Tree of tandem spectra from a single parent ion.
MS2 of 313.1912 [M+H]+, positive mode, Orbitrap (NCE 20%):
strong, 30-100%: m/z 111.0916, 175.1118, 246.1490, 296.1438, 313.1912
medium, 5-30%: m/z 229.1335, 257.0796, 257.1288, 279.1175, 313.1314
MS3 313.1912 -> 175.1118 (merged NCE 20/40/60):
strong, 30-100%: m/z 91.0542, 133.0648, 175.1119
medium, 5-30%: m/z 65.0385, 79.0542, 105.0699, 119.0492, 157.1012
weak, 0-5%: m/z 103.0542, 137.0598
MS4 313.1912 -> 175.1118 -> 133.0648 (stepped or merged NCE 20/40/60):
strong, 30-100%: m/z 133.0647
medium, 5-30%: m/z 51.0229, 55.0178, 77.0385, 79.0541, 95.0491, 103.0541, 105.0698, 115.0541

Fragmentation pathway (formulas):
C19H25N2O2+ -(C7H10N2O)-> C12H15O+ -(C3H6)-> C9H9O+
What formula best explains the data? C19H24N2O2
SMILES: CC1(C)CCc2cc(CC(=O)NCCn3cccc3)ccc2O1
